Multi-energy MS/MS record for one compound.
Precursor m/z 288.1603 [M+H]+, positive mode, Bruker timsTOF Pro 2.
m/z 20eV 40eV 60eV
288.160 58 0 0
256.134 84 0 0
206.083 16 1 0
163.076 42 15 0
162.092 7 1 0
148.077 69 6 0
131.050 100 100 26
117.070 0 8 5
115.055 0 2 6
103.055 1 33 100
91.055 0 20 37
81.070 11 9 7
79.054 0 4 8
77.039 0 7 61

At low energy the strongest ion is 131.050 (C9H7O+), but at high energy 103.055 (C8H7+) outgrows it.
{"fragments": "256.134 C16H18NO2+; 206.083 C11H12NO3+; 163.076 C10H11O2+; 148.077 C9H10NO+; 131.050 C9H7O+; 103.055 C8H7+; 91.055 C7H7+; 81.070 C6H9+", "formula": "C17H21NO3", "name": "methyl 4-{2-[(cyclohex-3-en-1-yl)formamido]ethyl}benzoate", "smiles": "c1cc(C(=O)OC)ccc1CCNC(=O)C1CC=CCC1"}
